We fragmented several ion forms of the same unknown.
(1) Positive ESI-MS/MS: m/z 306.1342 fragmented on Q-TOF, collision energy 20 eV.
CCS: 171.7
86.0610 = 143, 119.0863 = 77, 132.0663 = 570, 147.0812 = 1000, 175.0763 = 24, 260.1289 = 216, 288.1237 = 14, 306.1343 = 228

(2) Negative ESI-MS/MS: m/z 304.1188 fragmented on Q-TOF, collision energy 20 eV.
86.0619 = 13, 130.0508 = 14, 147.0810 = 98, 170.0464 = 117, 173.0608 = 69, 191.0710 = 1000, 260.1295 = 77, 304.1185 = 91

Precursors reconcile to 305.1269 from 306.1342 as [M+H]+; 305.1261 from 304.1188 as [M-H]-.
formula: C16H19NO5
fragments: from the [M-H]- precursor, 260.1295 C15H18NO3-; 173.0608 C11H9O2-; 170.0464 C7H8NO4-; 147.0810 C10H11O-
smiles: Cc1cc2c(cc1C)OC(C(=O)N1CCOCC1C(=O)O)C2
